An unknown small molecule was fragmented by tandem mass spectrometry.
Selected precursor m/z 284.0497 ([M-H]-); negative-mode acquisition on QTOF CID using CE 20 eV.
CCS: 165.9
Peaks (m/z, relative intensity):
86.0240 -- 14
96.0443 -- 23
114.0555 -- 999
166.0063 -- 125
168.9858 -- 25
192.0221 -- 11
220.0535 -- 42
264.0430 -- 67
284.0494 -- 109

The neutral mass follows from [M-H]- as 284.0497 + 1.0073 = 285.0570 Da.
Formula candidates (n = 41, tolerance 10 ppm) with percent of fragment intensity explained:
C13H13ClFNO3 +0.6 ppm, 100%
C8H10F3N3O5 -1.0 ppm, 100%
C12H13FNO4P +1.2 ppm, 100%
C11H9F2N3O4 +3.0 ppm, 98%
No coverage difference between C13H13ClFNO3 and C8H10F3N3O5 was observed; formula = C13H13ClFNO3 (+0.6 ppm, RDBE 7).
Breaking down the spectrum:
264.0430 C13H11ClNO3-, loss of hydrogen fluoride (FH)
220.0535 C12H11ClNO-, loss of CHFO2
166.0063 C8H5ClNO-, loss of C5H7FO2
114.0555 C5H8NO2-, loss of C8H4ClFO
Assigned: 1-[2-(2-chloro-6-fluorophenyl)acetamido]cyclobutane-1-carboxylic acid / C13H13ClFNO3 / c1(Cl)cccc(F)c1CC(=O)NC1(C(=O)O)CCC1
